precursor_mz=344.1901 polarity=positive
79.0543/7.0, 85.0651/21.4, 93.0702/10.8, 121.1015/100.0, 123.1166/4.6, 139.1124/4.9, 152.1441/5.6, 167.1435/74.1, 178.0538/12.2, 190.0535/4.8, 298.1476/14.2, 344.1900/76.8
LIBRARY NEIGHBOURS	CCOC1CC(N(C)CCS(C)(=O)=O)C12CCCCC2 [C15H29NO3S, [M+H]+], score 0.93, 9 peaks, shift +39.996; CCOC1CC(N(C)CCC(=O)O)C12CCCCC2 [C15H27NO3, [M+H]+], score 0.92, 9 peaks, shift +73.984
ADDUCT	[M+H]+
CANDIDATE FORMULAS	C17H27ClFN3O (+0.5 ppm), C17H29NO4S (+3.2 ppm), C15H26FN5OS (-4.0 ppm), C18H30FNS2 (+7.1 ppm); 35 CHNOPSFCl formulas within 10 ppm
FORMULA	C17H29NO4S
GROUPS	amide; sulfone
SMILES	CCOC1CC(N(C)C(=O)C2CCS(=O)(=O)C2)C12CCCCC2
NAME	N-{3-ethoxyspiro[3.5]nonan-1-yl}-N-methyl-1,1-dioxo-1lambda6-thiolane-3-carboxamide
INSTRUMENT	Bruker timsTOF Pro 2
COLLISION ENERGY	20 eV
CCS	184.2
